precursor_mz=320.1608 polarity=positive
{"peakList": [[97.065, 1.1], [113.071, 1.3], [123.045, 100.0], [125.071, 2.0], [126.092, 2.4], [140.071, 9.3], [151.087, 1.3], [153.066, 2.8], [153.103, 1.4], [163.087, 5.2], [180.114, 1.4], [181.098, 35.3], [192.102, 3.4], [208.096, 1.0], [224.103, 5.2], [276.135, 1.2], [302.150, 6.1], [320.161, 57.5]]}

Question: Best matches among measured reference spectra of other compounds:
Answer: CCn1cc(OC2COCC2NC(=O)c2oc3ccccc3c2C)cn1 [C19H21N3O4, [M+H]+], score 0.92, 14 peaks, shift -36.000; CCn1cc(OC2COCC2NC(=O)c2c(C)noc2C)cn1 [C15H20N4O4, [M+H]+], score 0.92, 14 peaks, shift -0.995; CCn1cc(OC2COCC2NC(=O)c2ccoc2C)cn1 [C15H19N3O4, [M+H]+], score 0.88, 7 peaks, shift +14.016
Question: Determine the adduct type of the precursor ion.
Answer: [M+H]+
Question: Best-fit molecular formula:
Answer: C16H21N3O4
Question: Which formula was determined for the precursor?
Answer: C16H22N3O4+
Question: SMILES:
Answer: CCn1cc(OC2COCC2NC(=O)c2cc(C)c(C)o2)cn1
Question: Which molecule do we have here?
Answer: N-[(3S,4S)-4-[(1-ethyl-1H-pyrazol-4-yl)oxy]oxolan-3-yl]-4,5-dimethylfuran-2-carboxamide
Question: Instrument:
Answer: Bruker timsTOF Pro 2
Question: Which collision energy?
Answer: 20 eV
Question: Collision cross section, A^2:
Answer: 177.3
